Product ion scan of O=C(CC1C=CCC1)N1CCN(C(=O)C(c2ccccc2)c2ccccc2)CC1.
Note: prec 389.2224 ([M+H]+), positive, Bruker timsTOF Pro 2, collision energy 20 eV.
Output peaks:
- abundant: 195.1501 [C11H19N2O+],281.1655 [C18H21N2O+],389.2235 [C25H29N2O2+]
- less abundant: 87.0921 [C4H11N2+],167.0864 [C13H11+]
CCS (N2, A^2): 202.3
